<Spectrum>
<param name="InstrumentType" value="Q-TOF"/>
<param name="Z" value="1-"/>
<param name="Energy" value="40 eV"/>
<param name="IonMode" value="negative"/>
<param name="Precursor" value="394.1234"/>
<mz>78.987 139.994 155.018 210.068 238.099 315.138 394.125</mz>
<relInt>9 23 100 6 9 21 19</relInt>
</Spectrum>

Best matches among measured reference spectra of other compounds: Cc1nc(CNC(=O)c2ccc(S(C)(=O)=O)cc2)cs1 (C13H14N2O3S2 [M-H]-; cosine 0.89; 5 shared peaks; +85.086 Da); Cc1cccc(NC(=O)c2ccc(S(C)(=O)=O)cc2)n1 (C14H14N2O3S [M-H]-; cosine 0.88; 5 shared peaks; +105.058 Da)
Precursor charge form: [M-H]-
Neutral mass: 395.1304
Neutral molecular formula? C21H21N3O3S
Annotate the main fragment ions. 315.138 C20H17N3O-; 238.099 C14H12N3O-; 210.068 C12H8N3O-; 155.018 C7H7O2S-; 78.987 CH3O2S-
Compound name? N-(4-{5H,6H,7H,8H-imidazo[1,2-a]pyridin-2-yl}phenyl)-4-methanesulfonylbenzamide
Assigned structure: CS(=O)(=O)c1ccc(C(=O)Nc2ccc(-c3cn4c(n3)CCCC4)cc2)cc1
